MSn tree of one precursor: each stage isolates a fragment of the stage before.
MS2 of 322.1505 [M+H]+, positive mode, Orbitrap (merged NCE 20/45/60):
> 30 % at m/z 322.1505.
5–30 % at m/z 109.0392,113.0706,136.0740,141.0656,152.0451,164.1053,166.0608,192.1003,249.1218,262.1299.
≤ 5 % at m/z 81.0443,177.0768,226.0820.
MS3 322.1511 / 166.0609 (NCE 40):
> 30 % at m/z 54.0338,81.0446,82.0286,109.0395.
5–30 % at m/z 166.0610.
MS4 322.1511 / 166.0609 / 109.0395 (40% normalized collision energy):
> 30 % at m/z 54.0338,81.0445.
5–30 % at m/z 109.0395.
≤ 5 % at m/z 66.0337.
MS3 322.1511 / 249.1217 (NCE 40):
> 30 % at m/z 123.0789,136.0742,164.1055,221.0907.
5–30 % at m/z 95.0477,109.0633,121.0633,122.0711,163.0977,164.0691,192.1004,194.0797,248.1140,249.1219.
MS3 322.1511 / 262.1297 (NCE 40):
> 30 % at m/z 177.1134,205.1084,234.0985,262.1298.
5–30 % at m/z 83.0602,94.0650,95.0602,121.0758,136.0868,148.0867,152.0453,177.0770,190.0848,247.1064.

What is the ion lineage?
C14H20N5O4+, minus C3H5O2 gives C11H15N5O2+
C14H20N5O4+, minus C2H4O2 gives C12H16N5O2+
1. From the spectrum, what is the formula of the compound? C14H19N5O4
2. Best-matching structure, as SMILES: COC(=O)Cn1c(N2CCCC2)nc2c1c(=O)n(C)c(=O)n2C
